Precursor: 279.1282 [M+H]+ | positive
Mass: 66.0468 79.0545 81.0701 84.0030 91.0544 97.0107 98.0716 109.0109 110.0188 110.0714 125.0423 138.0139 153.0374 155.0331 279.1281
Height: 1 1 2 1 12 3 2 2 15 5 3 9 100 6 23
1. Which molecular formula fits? C13H18N4OS
2. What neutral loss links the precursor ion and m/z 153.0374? C5H10N4
3. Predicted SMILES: CCc1sc(C(=O)NCc2nnc(C)n2C)cc1C
4. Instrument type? Bruker timsTOF Pro 2
5. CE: 20/40/60 eV combined
6. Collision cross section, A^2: 170.4
